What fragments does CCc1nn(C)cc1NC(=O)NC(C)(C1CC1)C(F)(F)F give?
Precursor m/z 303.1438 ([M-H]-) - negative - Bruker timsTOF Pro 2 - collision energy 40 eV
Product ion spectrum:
68.996	0.641
82.066	0.185
95.025	1.000
109.065	0.823
124.087	0.845
150.067	0.607
Collision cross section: 170.7
